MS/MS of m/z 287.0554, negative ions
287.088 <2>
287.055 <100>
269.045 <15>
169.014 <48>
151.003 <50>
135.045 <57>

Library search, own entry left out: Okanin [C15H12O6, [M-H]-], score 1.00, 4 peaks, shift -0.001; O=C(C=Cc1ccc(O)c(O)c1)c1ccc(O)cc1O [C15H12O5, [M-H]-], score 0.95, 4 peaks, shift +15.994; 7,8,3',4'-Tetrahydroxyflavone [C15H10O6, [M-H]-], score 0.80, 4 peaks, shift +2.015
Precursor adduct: [M-H]-
Possible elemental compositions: C14H7F3N4 (+1.4 ppm), C10H21ClO3S2 (+2.1 ppm), C15H12O6 (-2.5 ppm); 25 CHNOPSFCl formulas within 5 ppm
What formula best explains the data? C15H12O6
What's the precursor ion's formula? C15H11O6-
Class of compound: Phenylpropanoids and polyketides / Flavonoids
Structural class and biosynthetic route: Shikimates and Phenylpropanoids > Flavonoids > Flavanones
Compound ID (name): Isookanin
What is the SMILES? C1C(=O)c2ccc(O)c(O)c2OC1c1ccc(O)c(O)c1
Genus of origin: Acacia
MS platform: Orbitrap ID-X
Which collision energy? NCE 20
